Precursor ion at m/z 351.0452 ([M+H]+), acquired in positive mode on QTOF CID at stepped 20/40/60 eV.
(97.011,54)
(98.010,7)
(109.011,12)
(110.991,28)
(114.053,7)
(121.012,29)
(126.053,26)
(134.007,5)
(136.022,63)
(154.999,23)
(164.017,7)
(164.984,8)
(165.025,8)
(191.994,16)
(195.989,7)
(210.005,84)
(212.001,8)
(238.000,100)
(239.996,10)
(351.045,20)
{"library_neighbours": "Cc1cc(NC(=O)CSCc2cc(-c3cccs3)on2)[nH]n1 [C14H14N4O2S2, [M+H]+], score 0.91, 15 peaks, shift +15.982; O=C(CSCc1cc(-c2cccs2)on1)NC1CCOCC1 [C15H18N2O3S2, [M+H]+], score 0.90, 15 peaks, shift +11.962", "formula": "C13H13F3N2O2S2", "groups": "amide; thioether; thiophene; trifluoromethyl", "smiles": "CN(CC(F)(F)F)C(=O)CSCc1cc(-c2cccs2)on1"}
